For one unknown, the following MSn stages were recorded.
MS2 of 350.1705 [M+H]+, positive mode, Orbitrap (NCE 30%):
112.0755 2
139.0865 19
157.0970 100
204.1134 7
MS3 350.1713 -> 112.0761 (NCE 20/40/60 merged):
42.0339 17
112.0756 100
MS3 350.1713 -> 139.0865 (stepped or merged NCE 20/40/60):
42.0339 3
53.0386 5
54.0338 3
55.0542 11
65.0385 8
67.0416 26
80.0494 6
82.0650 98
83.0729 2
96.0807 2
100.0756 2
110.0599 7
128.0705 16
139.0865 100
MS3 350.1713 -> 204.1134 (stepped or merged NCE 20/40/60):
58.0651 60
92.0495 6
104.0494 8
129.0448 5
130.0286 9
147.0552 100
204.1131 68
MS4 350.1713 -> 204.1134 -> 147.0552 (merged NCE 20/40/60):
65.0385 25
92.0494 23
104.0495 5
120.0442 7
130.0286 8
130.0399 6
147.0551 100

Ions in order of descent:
C17H24N3O5+ -(C11H14N2O4)-> C6H10NO+
C17H24N3O5+ -(C10H13NO4)-> C7H11N2O+
C17H24N3O5+ -(C6H10O4)-> C11H14N3O+ -(C3H7N)-> C8H7N2O+
FORMULA	C17H23N3O5
SMILES	COC(=O)c1ccccc1N(C)C(=O)CN1CCCC(O)(C(N)=O)C1
NAME	methyl 2-[2-(3-carbamoyl-3-hydroxypiperidin-1-yl)-N-methylacetamido]benzoate
